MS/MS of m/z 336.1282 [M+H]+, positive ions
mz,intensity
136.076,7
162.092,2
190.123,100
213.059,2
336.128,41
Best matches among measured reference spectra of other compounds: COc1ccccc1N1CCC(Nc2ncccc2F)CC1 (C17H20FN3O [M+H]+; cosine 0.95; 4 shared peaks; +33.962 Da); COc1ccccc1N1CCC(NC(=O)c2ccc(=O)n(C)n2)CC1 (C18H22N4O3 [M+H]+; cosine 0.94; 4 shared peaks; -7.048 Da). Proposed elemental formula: C17H19ClFN3O. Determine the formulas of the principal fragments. 190.123 C12H16NO+; 136.076 C8H10NO+. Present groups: methoxy; aniline nitrogen; benzene ring; pyridine; piperidine; aryl fluoride; aryl chloride. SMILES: COc1ccccc1N1CCC(Nc2ncc(Cl)cc2F)CC1. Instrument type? Bruker timsTOF Pro 2. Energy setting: 20 eV.
